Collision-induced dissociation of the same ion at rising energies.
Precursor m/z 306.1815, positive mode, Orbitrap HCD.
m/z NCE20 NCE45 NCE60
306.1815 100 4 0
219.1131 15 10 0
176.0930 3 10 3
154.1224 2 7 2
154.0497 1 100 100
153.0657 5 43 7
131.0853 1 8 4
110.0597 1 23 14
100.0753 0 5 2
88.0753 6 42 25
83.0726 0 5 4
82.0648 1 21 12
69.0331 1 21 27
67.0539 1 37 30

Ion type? [M+H]+. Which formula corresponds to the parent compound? C16H23N3O3. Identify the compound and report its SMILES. O=C(NCC1(N2CCOCC2)CCC1)c1cc(C2CC2)on1.
